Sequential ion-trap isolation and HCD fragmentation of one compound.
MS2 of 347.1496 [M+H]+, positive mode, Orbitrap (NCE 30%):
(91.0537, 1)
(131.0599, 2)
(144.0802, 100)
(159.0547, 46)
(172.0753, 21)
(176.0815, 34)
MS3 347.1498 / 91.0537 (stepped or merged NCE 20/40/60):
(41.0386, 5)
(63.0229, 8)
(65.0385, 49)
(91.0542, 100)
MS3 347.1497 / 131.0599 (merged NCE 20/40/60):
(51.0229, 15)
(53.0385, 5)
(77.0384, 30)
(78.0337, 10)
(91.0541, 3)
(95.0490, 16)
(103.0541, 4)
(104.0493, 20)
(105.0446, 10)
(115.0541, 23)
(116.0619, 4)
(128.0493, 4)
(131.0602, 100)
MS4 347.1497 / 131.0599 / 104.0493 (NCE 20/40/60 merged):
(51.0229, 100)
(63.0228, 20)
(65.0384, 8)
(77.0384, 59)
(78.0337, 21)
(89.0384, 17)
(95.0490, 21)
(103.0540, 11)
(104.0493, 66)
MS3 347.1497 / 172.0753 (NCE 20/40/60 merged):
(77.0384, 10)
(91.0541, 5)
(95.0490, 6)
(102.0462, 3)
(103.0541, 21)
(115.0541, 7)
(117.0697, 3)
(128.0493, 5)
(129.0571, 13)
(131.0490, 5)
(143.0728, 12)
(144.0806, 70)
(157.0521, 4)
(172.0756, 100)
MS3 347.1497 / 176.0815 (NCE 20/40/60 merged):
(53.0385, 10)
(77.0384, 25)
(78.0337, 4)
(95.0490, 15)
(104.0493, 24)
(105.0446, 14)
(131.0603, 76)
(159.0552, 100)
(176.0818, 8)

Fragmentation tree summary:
C20H19N4O2+, minus C12H12N2O2 gives C8H7N2+, minus CHN gives C7H6N+
C20H19N4O2+, minus C9H9N3O gives C11H10NO+
C20H19N4O2+, minus C11H9NO gives C9H10N3O+
Deduce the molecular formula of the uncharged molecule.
C20H18N4O2
Translate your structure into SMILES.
c12ccccc1n(C)cc2CC(=O)NCc1nccnc1-c1ccco1
